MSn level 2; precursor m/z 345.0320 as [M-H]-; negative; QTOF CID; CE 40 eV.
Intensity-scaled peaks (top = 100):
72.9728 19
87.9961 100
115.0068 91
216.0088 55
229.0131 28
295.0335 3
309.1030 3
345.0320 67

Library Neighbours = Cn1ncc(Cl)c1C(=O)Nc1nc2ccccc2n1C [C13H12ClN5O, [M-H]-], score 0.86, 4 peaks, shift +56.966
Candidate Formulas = C12H15N2O6PS (+1.3 ppm), C16H12Cl2N4O (+1.3 ppm), C9H5F3N8O4 (+2.0 ppm); 136 CHNOPSFCl formulas within 10 ppm
Formula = C16H12Cl2N4O
Precursor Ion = C16H11Cl2N4O-
Fragments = 115.0068 C4H4ClN2-
Groups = benzene ring, pyrazole, pyrimidine, aryl chloride
Smiles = Cn1ncc(Cl)c1C=C1CCn2c1nc1cc(Cl)ccc1c2=O
